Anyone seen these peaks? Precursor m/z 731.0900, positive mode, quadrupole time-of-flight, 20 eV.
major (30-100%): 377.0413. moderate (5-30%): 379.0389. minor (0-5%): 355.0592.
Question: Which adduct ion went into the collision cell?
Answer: [2M+Na]+
Question: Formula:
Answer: C15H15FN2O3S2
Question: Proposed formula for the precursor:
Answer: C30H30F2N4NaO6S4+
